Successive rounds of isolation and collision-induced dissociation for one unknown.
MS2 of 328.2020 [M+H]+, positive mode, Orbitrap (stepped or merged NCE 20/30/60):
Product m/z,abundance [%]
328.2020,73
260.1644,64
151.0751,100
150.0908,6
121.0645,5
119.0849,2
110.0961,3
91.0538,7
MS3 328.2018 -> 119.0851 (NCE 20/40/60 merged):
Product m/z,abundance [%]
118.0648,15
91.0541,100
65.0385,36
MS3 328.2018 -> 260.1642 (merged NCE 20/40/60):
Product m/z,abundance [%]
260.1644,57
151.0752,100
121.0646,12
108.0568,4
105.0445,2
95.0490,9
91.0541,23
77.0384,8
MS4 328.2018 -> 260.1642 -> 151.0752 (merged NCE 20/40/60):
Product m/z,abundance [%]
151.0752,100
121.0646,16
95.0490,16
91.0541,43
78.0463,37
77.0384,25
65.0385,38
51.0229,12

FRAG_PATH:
C19H26N3O2+ -(C3H4N2)-> C16H22NO2+ -(C7H11N)-> C9H11O2+
formula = C19H25N3O2
smiles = COc1cc(CN2C3CCC2CC(n2cccn2)C3)cc(OC)c1
